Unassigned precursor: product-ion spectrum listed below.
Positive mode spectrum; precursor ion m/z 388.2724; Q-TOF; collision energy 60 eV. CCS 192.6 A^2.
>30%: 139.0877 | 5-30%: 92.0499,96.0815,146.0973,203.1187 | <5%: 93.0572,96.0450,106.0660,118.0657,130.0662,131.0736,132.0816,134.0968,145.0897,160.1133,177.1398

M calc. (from [M+H]+): 388.2724 - 1.0073 = 387.2651 Da
20 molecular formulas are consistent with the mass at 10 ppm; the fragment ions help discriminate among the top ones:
C19H38N3O3P +0.1 ppm, 74%
C18H34FN5O3 +1.4 ppm, 76%
C21H33N5O2 +4.4 ppm, 99%
C23H34FN3O -9.0 ppm, 99%
Fragment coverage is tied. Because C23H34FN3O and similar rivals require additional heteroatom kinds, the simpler C21H33N5O2 is chosen (+4.4 ppm; RDBE 8).
Which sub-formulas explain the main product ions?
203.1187 C12H15N2O+, loss of C9H19N3O
160.1133 C11H14N+, loss of C10H20N4O2
146.0973 C10H12N+, loss of C11H22N4O2
139.0877 C7H11N2O+, loss of C14H23N3O
132.0816 C9H10N+, loss of C12H24N4O2
96.0815 C6H10N+, loss of C15H24N4O2
92.0499 C6H6N+, loss of C15H28N4O2
Candidate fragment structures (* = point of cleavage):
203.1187 *C(=O)N1CCC(Cc2cccnc2)CC1
160.1133 *CCC(CC*)Cc1cccnc1
92.0499 *Cc1cccnc1
Assigned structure CN(C)C(=O)CN1CCC(NC(=O)N2CCC(Cc3cccnc3)CC2)CC1; molecular formula C21H33N5O2.
